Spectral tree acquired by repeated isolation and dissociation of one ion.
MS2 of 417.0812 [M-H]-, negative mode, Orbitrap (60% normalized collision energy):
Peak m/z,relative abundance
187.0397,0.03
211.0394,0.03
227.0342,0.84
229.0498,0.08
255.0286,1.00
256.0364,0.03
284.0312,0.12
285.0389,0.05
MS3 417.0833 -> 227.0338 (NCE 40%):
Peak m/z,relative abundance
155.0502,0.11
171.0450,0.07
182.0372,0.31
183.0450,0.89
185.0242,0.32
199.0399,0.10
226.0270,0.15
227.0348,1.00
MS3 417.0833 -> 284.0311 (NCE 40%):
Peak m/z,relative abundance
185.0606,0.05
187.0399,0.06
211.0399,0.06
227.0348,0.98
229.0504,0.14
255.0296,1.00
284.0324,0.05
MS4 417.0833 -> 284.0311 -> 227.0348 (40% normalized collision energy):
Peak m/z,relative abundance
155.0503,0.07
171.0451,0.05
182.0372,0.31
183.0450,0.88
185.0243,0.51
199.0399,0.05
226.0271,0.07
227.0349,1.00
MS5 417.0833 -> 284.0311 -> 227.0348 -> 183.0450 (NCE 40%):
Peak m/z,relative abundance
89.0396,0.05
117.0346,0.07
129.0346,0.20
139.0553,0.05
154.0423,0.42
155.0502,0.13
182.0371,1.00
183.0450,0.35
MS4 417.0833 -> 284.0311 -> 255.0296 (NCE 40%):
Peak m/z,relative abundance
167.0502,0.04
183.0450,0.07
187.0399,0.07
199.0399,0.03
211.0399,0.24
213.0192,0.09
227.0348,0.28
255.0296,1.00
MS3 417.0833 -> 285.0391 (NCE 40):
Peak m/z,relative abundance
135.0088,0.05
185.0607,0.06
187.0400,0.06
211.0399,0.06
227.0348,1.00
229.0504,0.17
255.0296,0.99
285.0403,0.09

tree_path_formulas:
C20H17O10- -(C5H9O4)-> C15H8O6- -(CHO)-> C14H7O5-
C20H17O10- -(C5H8O4)-> C15H9O6-
From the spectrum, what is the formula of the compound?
C20H18O10
Any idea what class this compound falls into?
Phenylpropanoids and polyketides > Flavonoids > Flavonoid glycosides
Report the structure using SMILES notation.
O=c1c(OC2OC(CO)C(O)C2O)c(-c2ccc(O)cc2)oc2cc(O)cc(O)c12
What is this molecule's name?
Juglanin
Source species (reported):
Rosa gallica, Polygonum aviculare, among others
